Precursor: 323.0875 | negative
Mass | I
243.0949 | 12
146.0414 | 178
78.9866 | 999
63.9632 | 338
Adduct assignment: [M-H]-
Possible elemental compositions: C15H17FN2O3S (+1.2 ppm), C15H17F5S (-7.2 ppm), C23H16S (-7.7 ppm), C15H14F2N2O4 (+8.1 ppm); 73 CHNOPSFCl formulas within 10 ppm
Formula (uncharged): C15H17FN2O3S
Annotated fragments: 146.0414 C9H5FN-, 78.9866 CH3O2S-, 63.9632 O2S-
Proposed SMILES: CC(C)(CNC(=O)c1cnc2ccc(F)cc2c1)S(C)(=O)=O
Compound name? 6-fluoro-N-(2-methanesulfonyl-2-methylpropyl)quinoline-3-carboxamide
Instrument: Bruker timsTOF Pro 2
Which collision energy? 40 eV
CCS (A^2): 175.5
